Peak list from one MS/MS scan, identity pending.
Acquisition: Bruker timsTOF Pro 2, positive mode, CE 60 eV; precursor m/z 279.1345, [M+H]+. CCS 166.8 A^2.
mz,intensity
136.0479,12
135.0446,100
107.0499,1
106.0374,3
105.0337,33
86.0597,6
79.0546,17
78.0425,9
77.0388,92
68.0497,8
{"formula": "C14H18N2O4", "smiles": "c12cc(CN(C)C(=O)C3CC(O)CN3)ccc1OCO2"}
